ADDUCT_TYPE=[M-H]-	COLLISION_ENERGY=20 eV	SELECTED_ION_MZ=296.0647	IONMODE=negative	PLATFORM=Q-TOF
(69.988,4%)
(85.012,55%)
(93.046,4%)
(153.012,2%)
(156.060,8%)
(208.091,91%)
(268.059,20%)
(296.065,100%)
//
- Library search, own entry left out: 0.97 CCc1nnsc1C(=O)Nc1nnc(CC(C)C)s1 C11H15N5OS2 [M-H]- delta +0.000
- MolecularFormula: C11H15N5OS2
- Annotated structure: C(C)(C)(C)c1nnc(NC(=O)c2snnc2CC)s1
